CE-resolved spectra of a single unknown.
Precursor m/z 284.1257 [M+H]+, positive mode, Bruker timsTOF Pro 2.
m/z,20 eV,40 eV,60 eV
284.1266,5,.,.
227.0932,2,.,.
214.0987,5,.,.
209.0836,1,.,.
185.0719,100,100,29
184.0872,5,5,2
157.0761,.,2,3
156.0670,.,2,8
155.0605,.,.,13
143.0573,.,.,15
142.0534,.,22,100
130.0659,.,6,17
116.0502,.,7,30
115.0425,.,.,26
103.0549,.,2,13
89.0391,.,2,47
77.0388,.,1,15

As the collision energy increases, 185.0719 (C11H9N2O+) gives way to 142.0534 (C9H6N2+) as the dominant ion.
Fragments: 185.0719 C11H9N2O+, 155.0605 C10H7N2+, 142.0534 C9H6N2+, 77.0388 C6H5+
Formula: C13H13N7O
Smiles: Cc1cc(C(=O)NCc2nnn[nH]2)nn1-c1ccccc1
